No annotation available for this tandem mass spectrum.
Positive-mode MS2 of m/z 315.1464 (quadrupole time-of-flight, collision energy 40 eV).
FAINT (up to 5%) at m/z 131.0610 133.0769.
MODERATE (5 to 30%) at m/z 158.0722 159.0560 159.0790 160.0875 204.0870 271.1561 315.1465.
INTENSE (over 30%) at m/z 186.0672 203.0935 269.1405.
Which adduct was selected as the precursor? [M+H]+. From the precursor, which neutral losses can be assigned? CO2 (carbon dioxide) to 271.1561, CH2O2 (formic acid (or H2O + CO)) to 269.1405. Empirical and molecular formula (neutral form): C16H18N4O3. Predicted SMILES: Cc1cc(-n2cncn2)ccc1C(=O)NC1(C(=O)O)CCCC1.
